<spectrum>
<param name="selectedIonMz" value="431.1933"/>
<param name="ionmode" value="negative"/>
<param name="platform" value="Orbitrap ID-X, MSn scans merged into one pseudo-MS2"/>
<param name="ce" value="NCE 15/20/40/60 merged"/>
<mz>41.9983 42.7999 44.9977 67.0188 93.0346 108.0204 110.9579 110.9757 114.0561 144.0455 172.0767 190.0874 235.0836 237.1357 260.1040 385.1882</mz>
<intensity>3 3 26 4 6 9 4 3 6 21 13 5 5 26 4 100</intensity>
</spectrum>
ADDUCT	[M+HCOO]-
NEUTRAL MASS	386.1954
PRECURSOR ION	C21H27N4O6-
FRAGMENTS	385.1882 C20H25N4O4-; 237.1357 C11H17N4O2-; 172.0767 C11H10NO-; 144.0455 C9H6NO-; 108.0204 C4H2N3O-
NEUTRAL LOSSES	CH2O2 (formic acid from the adduct) to 385.1882
DIAGNOSTIC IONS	41.9983 = cyanate
FORMULA	C20H26N4O4
RDBE	10
GROUPS	amide, methoxy, benzene ring, pyrrolidine, pyrazole
SMILES	C(COC)n1cc(NC(=O)C2CCCN2C(=O)c2ccccc2OCC)cn1
